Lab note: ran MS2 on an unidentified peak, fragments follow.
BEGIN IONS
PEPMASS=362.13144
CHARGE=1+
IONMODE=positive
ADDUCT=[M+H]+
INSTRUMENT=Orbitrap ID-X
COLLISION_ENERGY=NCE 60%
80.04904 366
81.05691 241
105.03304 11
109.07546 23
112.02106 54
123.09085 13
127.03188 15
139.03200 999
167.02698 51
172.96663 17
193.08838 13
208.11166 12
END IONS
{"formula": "C21H19N3OS", "smiles": "Cc1ccnc(SCC(=O)N2c3ccccc3CCc3ccccc32)n1"}
